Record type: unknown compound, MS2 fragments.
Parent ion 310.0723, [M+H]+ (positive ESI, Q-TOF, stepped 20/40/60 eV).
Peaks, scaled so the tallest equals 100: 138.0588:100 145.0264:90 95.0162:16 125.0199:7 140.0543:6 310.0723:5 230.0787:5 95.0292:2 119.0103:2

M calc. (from [M+H]+): 310.0723 - 1.0073 = 309.0650 Da
Of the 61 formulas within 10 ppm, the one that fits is C12H14F3NO3S (+1.2 ppm, RDBE 5).
Working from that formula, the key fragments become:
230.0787 C11H11F3NO+, loss of CH4O2S
145.0264 C7H4F3+, loss of C5H11NO3S
138.0588 C4H12NO2S+, loss of C8H3F3O
125.0199 C7H3F2+, loss of C5H12FNO3S
95.0162 C2H7O2S+, loss of C10H8F3NO
In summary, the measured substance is CN(CCS(C)(=O)=O)C(=O)Cc1cc(F)c(F)cc1F, of composition C12H14F3NO3S.
